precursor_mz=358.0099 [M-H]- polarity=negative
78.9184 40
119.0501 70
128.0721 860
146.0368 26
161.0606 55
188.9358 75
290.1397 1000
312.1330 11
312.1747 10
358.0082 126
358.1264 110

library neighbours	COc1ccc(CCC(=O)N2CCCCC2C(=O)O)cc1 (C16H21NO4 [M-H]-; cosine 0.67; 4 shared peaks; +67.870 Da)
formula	C14H15BrFNO4
groups	carboxylic acid; amide; benzene ring; piperidine; aryl fluoride; aryl bromide
smiles	c1(OCC(=O)N2CCC(C(=O)O)CC2)ccc(Br)cc1F
name	1-[2-(4-bromo-2-fluorophenoxy)acetyl]piperidine-4-carboxylic acid
instrument	Bruker timsTOF Pro 2
collision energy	stepped 20/40/60 eV
ccs	188.3
